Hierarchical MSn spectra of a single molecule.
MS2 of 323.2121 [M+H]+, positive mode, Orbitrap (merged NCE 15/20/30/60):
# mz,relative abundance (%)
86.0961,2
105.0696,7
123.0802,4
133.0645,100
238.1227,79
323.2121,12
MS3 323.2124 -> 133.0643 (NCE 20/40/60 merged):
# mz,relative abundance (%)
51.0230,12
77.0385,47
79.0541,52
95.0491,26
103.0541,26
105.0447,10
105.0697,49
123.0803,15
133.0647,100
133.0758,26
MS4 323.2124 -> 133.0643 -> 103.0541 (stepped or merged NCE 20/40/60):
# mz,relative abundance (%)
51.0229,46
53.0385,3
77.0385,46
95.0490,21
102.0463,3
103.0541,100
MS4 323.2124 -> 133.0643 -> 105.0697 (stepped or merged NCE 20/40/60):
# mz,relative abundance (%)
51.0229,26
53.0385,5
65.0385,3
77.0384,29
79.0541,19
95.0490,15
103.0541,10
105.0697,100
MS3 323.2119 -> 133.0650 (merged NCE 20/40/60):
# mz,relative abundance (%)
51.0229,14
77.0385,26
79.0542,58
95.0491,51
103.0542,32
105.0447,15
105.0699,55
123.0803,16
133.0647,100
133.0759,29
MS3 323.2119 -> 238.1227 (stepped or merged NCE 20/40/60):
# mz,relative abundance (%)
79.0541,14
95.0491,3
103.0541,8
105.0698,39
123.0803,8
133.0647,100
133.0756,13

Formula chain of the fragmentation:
C21H27N2O+ -(C12H18N2)-> C9H9O+ -(CH2O)-> C8H7+
C21H27N2O+ -(C12H18N2)-> C9H9O+ -(CO)-> C8H9+
C21H27N2O+ -(C5H11N)-> C16H16NO+
Elemental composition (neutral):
C21H26N2O
Top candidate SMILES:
Cc1ccc(C(=O)Nc2ccc(CN3CCCCC3)cc2)cc1C
Library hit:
3,4-dimethyl-N-[4-(1-piperidinylmethyl)phenyl]benzamide
